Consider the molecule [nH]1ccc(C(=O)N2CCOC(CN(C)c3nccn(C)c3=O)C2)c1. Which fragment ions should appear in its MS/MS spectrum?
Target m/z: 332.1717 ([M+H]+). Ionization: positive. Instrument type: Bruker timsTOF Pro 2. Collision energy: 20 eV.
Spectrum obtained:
strong (>30%): 239.1509 [C11H19N4O2+] 332.1724 [C16H22N5O3+]
medium (5-30%): 193.0973 [C10H13N2O2+] 94.0290 [C5H4NO+] 178.0976 [C9H12N3O+]
